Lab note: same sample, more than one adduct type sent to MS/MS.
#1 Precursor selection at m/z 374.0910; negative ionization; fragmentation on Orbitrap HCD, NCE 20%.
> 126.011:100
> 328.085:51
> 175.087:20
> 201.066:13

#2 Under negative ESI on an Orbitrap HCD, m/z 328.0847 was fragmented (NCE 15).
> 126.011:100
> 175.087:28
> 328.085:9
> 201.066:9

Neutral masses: 329.0928 from 374.0910 as [M+HCOO]-; 329.0920 from 328.0847 as [M-H]-.
- Give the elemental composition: C17H16ClN3O2
- Can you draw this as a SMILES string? O=C(Nc1ccc(Cl)cc1)Nc1ccc(N2CCCC2=O)cc1
